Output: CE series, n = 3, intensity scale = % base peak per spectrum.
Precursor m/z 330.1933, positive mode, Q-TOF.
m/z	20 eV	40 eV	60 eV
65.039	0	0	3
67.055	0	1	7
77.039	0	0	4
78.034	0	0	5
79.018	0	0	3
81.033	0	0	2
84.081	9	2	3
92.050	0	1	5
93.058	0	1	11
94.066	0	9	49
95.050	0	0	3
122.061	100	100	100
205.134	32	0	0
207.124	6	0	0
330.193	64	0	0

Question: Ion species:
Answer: [M+H]+
Question: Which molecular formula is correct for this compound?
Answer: C17H23N5O2
Question: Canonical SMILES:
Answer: CNC(=O)c1ccn(C2CCCN(Cc3ccc(OC)nc3)C2)n1
